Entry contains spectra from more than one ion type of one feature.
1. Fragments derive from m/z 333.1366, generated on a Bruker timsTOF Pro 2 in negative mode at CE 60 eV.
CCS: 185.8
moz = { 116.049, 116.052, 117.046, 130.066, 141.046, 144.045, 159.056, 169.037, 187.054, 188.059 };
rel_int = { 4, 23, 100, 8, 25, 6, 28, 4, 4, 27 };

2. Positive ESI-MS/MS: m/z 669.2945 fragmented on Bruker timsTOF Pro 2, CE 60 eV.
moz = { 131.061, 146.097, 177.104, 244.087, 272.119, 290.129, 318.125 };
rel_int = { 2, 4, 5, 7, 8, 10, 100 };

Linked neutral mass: 334.1439 from 333.1366 as [M-H]-, 334.1436 from 669.2945 as [2M+H]+
1. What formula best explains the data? C19H18N4O2
2. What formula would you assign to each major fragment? from the [M-H]- precursor, 188.059 C10H8N2O2-; 159.056 C9H7N2O-; 141.046 C9H5N2-; 117.046 C7H5N2-; 116.052 C8H6N-
3. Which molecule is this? 3-{[1-(4-cyanophenyl)-2-oxopyrrolidin-3-yl]amino}-4-methylbenzamide
4. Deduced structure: Cc1ccc(C(N)=O)cc1NC1CCN(c2ccc(C#N)cc2)C1=O
